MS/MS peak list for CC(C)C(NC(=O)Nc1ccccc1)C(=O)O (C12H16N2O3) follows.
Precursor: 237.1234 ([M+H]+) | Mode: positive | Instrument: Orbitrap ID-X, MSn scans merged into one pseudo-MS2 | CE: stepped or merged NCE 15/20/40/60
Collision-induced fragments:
#Mass  norm. int.  Ion
55.0541  0.38  C4H7+
56.0494  0.03  C3H6N+
57.0572  0.12  C3H7N+
72.0806  1.00  C4H10N+
118.0859  0.56  C5H12NO2+
191.1178  0.03  C11H15N2O+
